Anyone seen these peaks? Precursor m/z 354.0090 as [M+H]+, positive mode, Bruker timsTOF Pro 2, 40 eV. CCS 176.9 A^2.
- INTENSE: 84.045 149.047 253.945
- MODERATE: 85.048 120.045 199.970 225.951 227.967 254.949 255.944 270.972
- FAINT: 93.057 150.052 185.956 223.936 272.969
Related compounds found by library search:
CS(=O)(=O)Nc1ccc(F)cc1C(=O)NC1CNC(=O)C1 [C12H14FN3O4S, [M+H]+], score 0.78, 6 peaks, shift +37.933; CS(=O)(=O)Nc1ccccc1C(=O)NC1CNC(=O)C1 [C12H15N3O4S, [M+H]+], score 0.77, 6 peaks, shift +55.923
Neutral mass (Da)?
353.0011
Molecular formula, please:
C13H12BrN3O4
Elucidated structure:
O=C1CC(NC(=O)c2cc3c(cc2Br)NC(=O)CO3)CN1
